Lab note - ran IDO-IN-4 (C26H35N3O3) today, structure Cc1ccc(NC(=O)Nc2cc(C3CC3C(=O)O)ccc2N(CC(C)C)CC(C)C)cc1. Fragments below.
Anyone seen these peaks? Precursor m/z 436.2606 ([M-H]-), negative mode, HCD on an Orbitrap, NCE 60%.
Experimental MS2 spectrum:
41.9981:100 106.0658:14 146.0846:24 147.0925:17 157.0768:10 159.0925:18 170.0486:3 171.0562:8 185.0715:3 199.1235:20 201.1391:13 202.1470:7 203.1546:32 227.1184:95 228.1261:6
